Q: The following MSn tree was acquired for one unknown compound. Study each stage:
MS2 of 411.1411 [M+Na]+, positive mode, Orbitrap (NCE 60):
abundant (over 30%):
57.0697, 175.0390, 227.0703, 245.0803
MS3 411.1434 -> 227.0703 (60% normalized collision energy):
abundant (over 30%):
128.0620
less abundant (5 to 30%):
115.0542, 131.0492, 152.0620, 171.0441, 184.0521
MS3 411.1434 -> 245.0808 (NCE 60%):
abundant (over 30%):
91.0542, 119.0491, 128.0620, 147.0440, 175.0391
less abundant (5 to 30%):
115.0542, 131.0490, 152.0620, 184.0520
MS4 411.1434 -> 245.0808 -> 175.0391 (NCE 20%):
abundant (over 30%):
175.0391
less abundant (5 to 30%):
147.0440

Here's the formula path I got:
C21H24NaO7+ -(C7H13NaO4)-> C14H11O3+
C21H24NaO7+ -(C7H11NaO3)-> C14H13O4+ -(C4H6O)-> C10H7O3+
- MolecularFormula: C21H24O7
- What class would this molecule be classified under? Pyranocoumarins
- In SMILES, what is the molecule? CCC(C)C(=O)OC1C(OC(C)=O)c2c(ccc3ccc(=O)oc23)OC1(C)C
- What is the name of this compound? Visnadine
